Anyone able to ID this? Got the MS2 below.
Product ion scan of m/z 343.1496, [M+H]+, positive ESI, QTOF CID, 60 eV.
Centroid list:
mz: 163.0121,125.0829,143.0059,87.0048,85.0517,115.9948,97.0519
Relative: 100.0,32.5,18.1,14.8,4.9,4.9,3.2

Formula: C14H17F3N6O
Smiles: FC(F)(F)c1c(C(=O)Nc2nncn2C2CC2)cnn1C(C)(C)C
